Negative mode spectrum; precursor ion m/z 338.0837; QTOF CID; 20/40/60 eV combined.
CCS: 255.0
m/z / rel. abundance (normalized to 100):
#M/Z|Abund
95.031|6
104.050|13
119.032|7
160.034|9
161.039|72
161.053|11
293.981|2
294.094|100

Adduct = [M-H]-
Formula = C19H14FNO4
Groups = carboxylic acid; amide; benzene ring; furan; aryl fluoride
Name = 2-{[5-(4-fluorophenyl)furan-2-yl]formamido}-2-phenylacetic acid
Smiles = O=C(NC(C(=O)O)c1ccccc1)c1ccc(-c2ccc(F)cc2)o1
